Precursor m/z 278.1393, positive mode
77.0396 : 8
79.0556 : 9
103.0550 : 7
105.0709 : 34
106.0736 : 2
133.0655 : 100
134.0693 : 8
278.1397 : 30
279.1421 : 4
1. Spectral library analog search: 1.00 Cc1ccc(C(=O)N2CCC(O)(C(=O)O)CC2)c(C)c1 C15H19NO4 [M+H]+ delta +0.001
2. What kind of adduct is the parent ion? [M+H]+
3. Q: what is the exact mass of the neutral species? 277.1314
4. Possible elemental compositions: C15H19NO4 (+2.2 ppm), C16H15N5 (-2.6 ppm), C13H24FNS2 (-5.0 ppm), C6H18F3N7S (+8.6 ppm); 16 CHNOPSFCl formulas within 10 ppm
5. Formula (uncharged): C15H19NO4
6. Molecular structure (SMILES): Cc1cc(C(=O)N2CCC(O)(C(=O)O)CC2)ccc1C
7. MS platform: Bruker timsTOF Pro 2
8. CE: 20/40/60 eV combined
9. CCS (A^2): 166.9
